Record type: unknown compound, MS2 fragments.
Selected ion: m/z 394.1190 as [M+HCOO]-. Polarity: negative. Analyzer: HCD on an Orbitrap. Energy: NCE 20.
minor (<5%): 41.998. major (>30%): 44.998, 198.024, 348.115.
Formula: C15H19N5O3S
Smiles: Cc1ccc(S(=O)(=O)N2CCCC2c2nncn2C)cc1C(N)=O
